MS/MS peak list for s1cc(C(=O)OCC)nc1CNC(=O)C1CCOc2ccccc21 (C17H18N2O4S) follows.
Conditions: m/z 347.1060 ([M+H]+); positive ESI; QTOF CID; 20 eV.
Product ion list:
≤ 5 %: 283.053 [C15H11N2O2S+], 273.070 [C14H13N2O2S+], 141.012 [C5H5N2OS+], 105.070 [C8H9+]
5–30 %: 329.096 [C17H17N2O3S+], 301.064 [C15H13N2O3S+], 189.051, 170.028 [C7H8NO2S+], 131.049 [C9H7O+]
> 30 %: 347.106 [C17H19N2O4S+], 187.054, 133.065 [C9H9O+]
CCS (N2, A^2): 181.3
